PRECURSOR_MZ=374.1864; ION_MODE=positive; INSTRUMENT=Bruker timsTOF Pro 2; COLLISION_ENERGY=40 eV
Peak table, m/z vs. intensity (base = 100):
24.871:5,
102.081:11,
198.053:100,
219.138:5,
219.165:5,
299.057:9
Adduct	[M+H]+
Formula	C23H23N3O2
Name	4-methyl-2-phenyl-1-[4-(pyridin-3-yloxy)benzoyl]piperazine
Smiles	CN1CCN(C(=O)c2ccc(Oc3cccnc3)cc2)C(c2ccccc2)C1
